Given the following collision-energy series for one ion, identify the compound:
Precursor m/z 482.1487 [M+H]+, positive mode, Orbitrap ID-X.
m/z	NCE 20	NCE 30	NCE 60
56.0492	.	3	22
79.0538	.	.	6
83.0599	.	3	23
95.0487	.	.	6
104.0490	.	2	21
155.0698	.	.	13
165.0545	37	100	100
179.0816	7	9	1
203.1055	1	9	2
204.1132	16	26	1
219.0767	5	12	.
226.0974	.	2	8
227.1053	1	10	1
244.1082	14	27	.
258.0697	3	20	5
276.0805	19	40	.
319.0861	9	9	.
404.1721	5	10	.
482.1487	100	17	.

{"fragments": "258.0697 C13H12N3OS+; 244.1082 C13H14N3O2+; 204.1132 C11H14N3O+; 83.0599 C4H7N2+", "formula": "C23H23N5O5S", "smiles": "COc1ccc(-c2nnc(SCC(=O)Nc3c(C)n(C)n(-c4ccccc4)c3=O)o2)cc1OC"}
